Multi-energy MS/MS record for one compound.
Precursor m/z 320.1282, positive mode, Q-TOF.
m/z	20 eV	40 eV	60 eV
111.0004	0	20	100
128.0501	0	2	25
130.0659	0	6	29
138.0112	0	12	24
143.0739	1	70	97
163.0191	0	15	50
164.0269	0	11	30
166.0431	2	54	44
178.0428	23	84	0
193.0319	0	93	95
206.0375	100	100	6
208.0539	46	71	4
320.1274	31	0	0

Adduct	[M+H]+
Fragments	111.0004 C6H4Cl+
Formula	C15H18ClN5O
Name	1-[1-(3-chlorophenyl)-5-ethyl-1H-1,2,3-triazole-4-carbonyl]piperazine
Smiles	CCc1c(C(=O)N2CCNCC2)nnn1-c1cccc(Cl)c1
